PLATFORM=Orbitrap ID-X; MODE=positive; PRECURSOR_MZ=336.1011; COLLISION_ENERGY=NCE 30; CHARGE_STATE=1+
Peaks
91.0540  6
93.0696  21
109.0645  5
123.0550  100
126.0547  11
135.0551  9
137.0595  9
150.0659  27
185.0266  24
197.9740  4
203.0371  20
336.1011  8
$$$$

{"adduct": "[M+H]+", "neutral_mass": "335.0940", "precursor_ion": "C15H18N3O4S+", "fragments": "185.0266 C8H9O3S+; 150.0659 C7H8N3O+; 123.0550 C6H7N2O+", "formula": "C15H17N3O4S", "smiles": "COc1ccc(C)cc1S(=O)(=O)N1CCc2nc[nH]c(=O)c2C1"}
